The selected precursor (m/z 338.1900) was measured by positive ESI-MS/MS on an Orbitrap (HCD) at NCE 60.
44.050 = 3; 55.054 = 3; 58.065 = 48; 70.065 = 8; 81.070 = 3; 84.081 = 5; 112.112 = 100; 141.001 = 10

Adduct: [M+H]+
Neutral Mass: 337.1824
Formula: C17H27N3O2S
Fragments: 141.001 C6H5O2S+, 112.112 C7H14N+, 84.081 C5H10N+, 70.065 C4H8N+, 58.065 C3H8N+
Smiles: COc1ccsc1C(=O)N1CCN(CC2CCCCN2C)CC1
